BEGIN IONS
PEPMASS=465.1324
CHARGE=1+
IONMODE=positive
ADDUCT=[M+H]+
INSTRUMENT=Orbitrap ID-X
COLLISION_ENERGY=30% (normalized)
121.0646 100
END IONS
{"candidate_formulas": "C24H21ClN4O4 (0.0 ppm), C15H23F3N2O11 (-0.6 ppm), C15H31ClFN4O3PS2 (+0.8 ppm), C16H19F3N6O7 (-3.5 ppm), C13H23ClF2N6O8 (+3.7 ppm); 177 CHNOPSFCl formulas within 5 ppm", "formula": "C24H21ClN4O4", "fragments": "121.0646 C8H9O+", "smiles": "COc1ccc(Cn2c(=O)c3ncccc3n(CC(=O)NCc3ccccc3Cl)c2=O)cc1"}
